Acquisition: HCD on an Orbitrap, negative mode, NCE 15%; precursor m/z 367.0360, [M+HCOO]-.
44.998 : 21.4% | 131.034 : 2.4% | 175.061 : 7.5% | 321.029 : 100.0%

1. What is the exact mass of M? 322.0388
2. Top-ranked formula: C14H12Cl2N4O
3. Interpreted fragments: 321.029 C14H11Cl2N4O-; 175.061 C8H7N4O-
4. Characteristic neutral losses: CH2O2 (formic acid from the adduct) to 321.029
5. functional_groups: benzene ring; furan; aryl chloride
6. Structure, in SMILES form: Cc1nc(NCc2ccc(-c3cc(Cl)cc(Cl)c3)o2)n[nH]1
